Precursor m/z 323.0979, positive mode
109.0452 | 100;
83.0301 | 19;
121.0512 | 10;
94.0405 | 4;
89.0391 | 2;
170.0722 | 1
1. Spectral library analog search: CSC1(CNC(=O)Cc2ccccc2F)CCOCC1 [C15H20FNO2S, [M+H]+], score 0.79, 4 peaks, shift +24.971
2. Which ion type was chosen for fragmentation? [M+H]+
3. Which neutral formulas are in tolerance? C8H14F4N4O5 (+1.8 ppm), C14H15FN4O2S (+2.0 ppm), C13H14N4O6 (-2.2 ppm), C12H20FN2O3PS (-3.1 ppm); 72 CHNOPSFCl formulas within 10 ppm
4. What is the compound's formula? C14H15FN4O2S
5. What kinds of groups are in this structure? nitrile; sulfonamide; benzene ring; pyrazole; aryl fluoride
6. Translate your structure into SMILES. CC(C)n1cc(C#N)c(NS(=O)(=O)Cc2ccccc2F)n1
7. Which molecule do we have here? N-[4-cyano-1-(propan-2-yl)-1H-pyrazol-3-yl]-1-(2-fluorophenyl)methanesulfonamide
8. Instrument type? Bruker timsTOF Pro 2
9. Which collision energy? 60 eV
10. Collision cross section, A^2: 166.9
